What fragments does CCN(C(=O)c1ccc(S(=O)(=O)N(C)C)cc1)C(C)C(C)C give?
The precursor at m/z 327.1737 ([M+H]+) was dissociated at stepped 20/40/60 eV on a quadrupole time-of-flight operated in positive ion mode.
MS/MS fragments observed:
# peak_mz,RA %
77.0390,6
92.0170,3
103.0186,8
104.0264,10
105.0335,5
108.0124,4
120.0816,8
148.0765,30
149.0838,18
212.0382,20
257.0960,100
259.0928,7
327.1742,50
